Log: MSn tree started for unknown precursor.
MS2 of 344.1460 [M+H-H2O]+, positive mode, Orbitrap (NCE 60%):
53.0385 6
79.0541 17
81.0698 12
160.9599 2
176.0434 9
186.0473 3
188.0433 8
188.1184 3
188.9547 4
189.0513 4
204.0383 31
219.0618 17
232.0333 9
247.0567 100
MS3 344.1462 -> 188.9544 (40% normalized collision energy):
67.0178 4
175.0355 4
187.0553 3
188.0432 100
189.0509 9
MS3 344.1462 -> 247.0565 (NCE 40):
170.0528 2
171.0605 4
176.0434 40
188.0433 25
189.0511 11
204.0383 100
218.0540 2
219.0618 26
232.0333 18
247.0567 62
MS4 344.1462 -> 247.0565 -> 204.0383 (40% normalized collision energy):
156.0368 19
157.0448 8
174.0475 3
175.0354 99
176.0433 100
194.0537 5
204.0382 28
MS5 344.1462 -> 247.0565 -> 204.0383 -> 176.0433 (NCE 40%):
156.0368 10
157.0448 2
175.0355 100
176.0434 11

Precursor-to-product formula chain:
C20H20F2NO2+ -(C6H11N)-> C14H9F2O2+ -(C2H3O)-> C12H6F2O+ -(CO)-> C11H6F2+
{"formula": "C20H21F2NO3", "smiles": "COc1ccc(-c2ccc(C(=O)NCCC3(O)CCC3)c(F)c2)c(F)c1"}
